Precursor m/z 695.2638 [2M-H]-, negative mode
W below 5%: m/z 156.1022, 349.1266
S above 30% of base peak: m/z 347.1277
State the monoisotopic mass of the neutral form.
348.1353
Candidate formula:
C17H21ClN4O2
Main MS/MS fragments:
347.1277 C17H20ClN4O2-
Best-matching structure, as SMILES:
Clc1ccc(-n2cc(CN3C(C)CCC(C(=O)O)C3C)nn2)cc1
MS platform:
Bruker timsTOF Pro 2
Which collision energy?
20 eV
Collision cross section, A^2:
258.6
